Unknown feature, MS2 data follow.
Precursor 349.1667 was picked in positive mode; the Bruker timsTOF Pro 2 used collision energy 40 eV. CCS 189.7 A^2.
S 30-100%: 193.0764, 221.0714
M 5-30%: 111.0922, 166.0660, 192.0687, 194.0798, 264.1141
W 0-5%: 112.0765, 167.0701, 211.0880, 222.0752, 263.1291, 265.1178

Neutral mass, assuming [M+H]+: 349.1667 - 1.0073 = 348.1594 Da.
With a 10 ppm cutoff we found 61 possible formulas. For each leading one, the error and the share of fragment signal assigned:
C11H22FN8O2P +2.0 ppm, 81%
C20H20N4O2 +2.3 ppm, 85%
C12H21F5N4O2 +2.7 ppm, 85%
C13H17FN10O +6.7 ppm, 85%
Coverage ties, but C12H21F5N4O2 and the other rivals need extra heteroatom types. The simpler C20H20N4O2 is right (+2.3 ppm; RDBE 13).
Given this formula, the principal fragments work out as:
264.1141 C16H14N3O+, loss of C4H7NO
221.0714 C14H9N2O+, loss of C6H12N2O
193.0764 C13H9N2+, loss of C7H12N2O2
192.0687 C13H8N2+, loss of C7H13N2O2
166.0660 C12H8N+, loss of C8H13N3O2
Rough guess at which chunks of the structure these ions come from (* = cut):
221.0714 *C(=O)c1cccc(Nc2ccc(C#N)cc2)c1
193.0764 *c1cccc(Nc2ccc(C#N)cc2)c1
192.0687 *c1cccc(Nc2ccc(C#N)cc2)c1
166.0660 *c1ccc(Nc2cccc(*)c2)cc1
Spectrum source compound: CC1CC(=O)NCCN1C(=O)c1cccc(Nc2ccc(C#N)cc2)c1, C20H20N4O2.
